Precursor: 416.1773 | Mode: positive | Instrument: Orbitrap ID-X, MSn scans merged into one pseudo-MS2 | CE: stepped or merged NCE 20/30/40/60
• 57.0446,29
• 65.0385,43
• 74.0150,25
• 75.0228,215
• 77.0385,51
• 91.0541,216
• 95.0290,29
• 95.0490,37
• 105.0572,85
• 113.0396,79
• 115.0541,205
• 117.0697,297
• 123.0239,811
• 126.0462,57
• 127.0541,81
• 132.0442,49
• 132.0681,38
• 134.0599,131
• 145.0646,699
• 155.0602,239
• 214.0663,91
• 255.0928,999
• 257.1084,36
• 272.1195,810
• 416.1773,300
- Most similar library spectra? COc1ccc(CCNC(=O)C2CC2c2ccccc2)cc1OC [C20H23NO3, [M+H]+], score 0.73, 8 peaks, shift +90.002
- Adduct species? [M+H]+
- Formulas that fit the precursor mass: C19H27ClF5NO (-0.3 ppm), C11H30N9O2PS2 (-0.3 ppm), C25H22FN3O2 (+1.0 ppm), C18H32Cl2FNO4 (+1.9 ppm), C17H26F5N3OS (-4.0 ppm); 63 CHNOPSFCl formulas within 5 ppm
- Which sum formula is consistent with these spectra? C25H22FN3O2
- Precursor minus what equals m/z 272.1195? C10H8O
- SMILES: CC(=NNC(=O)C1CC1c1ccccc1)c1cccc(NC(=O)c2ccccc2F)c1
